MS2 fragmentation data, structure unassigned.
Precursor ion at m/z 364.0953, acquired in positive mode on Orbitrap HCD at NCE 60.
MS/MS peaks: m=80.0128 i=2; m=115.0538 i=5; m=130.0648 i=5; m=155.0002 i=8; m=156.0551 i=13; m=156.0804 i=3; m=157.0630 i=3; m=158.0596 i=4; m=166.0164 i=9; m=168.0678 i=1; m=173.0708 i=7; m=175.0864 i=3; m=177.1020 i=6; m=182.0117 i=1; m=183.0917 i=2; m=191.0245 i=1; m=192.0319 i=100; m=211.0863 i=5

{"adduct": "[M+H]+", "formula": "C19H14ClN5O", "smiles": "C(#N)c1cnc(N2CC(n3nc(-c4ccccc4)ccc3=O)C2)c(Cl)c1"}
